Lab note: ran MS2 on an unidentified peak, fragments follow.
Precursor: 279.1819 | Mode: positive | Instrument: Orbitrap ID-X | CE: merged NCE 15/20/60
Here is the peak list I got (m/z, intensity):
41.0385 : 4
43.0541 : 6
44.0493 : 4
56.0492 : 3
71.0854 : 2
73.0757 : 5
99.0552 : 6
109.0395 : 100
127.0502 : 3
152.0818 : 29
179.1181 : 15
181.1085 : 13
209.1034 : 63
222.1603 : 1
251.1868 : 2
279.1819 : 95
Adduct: [M+H]+
Neutral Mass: 278.1743
Precursor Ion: C14H23N4O2+
Fragments: 209.1034 C9H13N4O2+; 181.1085 C8H13N4O+; 179.1181 C10H15N2O+; 152.0818 C7H10N3O+; 109.0395 C5H5N2O+
Formula: C14H22N4O2
Rdbe: 6
Groups: amide, lactam, piperazine, pyrazole
Smiles: CCC(CC)n1ncc(C(=O)N2CCNC(=O)C2)c1C
